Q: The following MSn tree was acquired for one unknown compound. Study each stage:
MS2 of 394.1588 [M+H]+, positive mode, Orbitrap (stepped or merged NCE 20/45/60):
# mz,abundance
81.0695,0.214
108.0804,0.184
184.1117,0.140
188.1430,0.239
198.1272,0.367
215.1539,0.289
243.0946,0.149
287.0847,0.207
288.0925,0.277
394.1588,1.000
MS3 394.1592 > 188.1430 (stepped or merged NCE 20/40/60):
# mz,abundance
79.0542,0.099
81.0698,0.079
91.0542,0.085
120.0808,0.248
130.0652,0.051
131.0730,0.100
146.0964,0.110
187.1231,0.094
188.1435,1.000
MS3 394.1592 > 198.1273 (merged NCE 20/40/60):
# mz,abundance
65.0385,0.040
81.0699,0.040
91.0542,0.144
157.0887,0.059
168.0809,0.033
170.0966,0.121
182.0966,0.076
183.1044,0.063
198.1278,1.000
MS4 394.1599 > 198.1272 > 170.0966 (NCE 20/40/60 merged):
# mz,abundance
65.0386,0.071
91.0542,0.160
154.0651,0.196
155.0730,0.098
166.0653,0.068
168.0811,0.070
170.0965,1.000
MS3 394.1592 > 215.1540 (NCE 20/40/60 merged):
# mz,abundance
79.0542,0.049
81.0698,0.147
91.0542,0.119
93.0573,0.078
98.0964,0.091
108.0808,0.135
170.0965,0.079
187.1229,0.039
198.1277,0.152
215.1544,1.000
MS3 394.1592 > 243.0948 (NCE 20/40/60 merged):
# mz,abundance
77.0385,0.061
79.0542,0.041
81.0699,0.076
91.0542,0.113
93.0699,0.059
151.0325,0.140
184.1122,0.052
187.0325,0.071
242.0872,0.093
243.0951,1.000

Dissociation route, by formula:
C22H24N3O2S+ -(C8H5NO2S)-> C14H19N2+
C22H24N3O2S+ -(C8H9NO2)-> C14H15N2S+
formula: C22H23N3O2S
smiles: Cc1cccc(NC2=NC(=S)N(c3cccc(C(=O)O)c3)C23CCCCC3)c1
